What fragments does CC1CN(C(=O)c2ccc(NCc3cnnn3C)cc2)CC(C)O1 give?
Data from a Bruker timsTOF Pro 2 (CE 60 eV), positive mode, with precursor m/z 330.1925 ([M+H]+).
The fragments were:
strong (>30%): 158.0839 132.0448 130.0653 120.0451 117.0576 105.0572 104.0498 92.0497 78.0344 77.0390 68.0499
medium (5-30%): 144.0679 129.0574 115.0548 103.0541 91.0547
